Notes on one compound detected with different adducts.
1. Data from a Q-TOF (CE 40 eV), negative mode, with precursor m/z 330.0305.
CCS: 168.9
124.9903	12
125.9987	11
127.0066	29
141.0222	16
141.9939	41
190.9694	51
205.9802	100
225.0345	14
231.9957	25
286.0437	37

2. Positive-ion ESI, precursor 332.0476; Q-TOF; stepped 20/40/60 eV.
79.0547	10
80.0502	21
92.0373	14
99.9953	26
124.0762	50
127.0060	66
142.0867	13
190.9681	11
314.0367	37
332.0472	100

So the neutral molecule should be 331.0378 from 330.0305 as [M-H]-; 331.0403 from 332.0476 as [M+H]+.
1. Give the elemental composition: C12H14ClN3O4S
2. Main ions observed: from the [M-H]- precursor, 286.0437 C11H13ClN3O2S-; 231.9957 C7H7ClN3O2S-; 205.9802 C5H5ClN3O2S-; 190.9694 C5H4ClN2O2S-; 127.0066 C5H4ClN2-
3. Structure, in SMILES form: Nc1ncc(Cl)cc1S(=O)(=O)N1C2CCC1C(C(=O)O)C2
